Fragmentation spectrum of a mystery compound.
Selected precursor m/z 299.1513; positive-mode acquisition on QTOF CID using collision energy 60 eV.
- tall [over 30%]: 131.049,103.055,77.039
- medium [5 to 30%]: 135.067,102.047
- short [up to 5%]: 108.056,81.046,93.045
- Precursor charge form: [M+H]+
- Suggest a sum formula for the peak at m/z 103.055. C8H7+
- Proposed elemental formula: C16H18N4O2
- Compute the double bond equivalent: 10
- Best-matching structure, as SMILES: COC1CC(c2ncn[nH]2)N(Cc2coc3ccccc23)C1
